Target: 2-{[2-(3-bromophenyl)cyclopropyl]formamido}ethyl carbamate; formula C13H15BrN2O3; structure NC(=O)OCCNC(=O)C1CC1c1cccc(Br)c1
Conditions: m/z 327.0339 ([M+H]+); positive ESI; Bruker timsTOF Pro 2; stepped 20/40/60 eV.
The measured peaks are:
# 30-100%
115.0551 116.0625 144.0577 266.0174
# 0-5%
143.0755
